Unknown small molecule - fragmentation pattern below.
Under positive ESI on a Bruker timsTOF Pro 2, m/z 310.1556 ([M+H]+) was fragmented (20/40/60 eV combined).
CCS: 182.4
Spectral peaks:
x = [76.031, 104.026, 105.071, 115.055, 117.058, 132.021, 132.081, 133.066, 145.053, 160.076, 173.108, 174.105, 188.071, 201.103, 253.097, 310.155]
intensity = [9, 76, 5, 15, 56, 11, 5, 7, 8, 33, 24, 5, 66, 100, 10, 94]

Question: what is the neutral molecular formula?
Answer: C18H19N3O2
Question: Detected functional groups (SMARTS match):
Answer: amide, benzene ring, pyridine
Question: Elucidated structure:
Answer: Cc1ccc(N(C)C(=O)c2ccc(C(=O)NC3CC3)cc2)nc1
